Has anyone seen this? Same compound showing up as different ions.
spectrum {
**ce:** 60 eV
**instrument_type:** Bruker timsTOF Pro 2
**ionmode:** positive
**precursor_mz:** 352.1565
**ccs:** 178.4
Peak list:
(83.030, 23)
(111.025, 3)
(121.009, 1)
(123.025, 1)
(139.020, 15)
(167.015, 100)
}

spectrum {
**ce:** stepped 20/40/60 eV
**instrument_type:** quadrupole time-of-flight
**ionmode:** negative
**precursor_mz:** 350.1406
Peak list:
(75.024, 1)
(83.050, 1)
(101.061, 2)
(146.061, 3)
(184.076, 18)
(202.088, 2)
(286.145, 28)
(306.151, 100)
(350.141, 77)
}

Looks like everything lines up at 351.1492 from 352.1565 as [M+H]+, 351.1479 from 350.1406 as [M-H]- neutral.
{"formula": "C18H22FNO5", "fragments": "from the [M-H]- precursor, 306.151 C17H21FNO3-, 286.145 C17H20NO3-, 184.076 C12H10NO-", "smiles": "O=C(O)c1ccc(C(=O)N2CCC(OCC3CCOC3)CC2)c(F)c1"}
